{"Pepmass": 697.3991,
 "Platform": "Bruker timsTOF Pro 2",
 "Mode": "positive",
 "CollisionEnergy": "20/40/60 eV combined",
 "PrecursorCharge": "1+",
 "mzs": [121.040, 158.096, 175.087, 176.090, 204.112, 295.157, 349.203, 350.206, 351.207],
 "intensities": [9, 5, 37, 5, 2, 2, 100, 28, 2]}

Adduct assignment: [2M+H]+
Empirical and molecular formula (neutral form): C21H24N4O
Fragment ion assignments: 349.203 C21H25N4O+, 175.087 C10H11N2O+, 158.096 C11H12N+, 121.040 C6H5N2O+
Hydrogen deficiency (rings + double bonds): 12
Give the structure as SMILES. Cc1ccc2[nH]cc(CCNC(=O)c3ccc(NCC4CC4)nc3)c2c1
